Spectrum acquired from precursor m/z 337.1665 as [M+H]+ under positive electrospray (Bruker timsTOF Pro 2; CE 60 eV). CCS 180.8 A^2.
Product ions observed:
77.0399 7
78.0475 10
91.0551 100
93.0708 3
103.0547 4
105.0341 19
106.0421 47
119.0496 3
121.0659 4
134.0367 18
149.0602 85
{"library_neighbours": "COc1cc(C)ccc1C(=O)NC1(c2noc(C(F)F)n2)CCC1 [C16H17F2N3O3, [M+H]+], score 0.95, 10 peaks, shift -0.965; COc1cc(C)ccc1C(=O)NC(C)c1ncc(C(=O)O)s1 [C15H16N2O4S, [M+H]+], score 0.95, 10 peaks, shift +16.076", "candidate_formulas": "C13H25ClF4N2O (+0.2 ppm), C19H20N4O2 (+1.8 ppm), C9H21FN10OS (-3.7 ppm), C12H17FN10O (+6.4 ppm), C12H25FN6S2 (+7.8 ppm); 44 CHNOPSFCl formulas within 10 ppm", "formula": "C19H20N4O2", "smiles": "COc1ccc(C)cc1C(=O)NC(Cn1cncn1)c1ccccc1"}
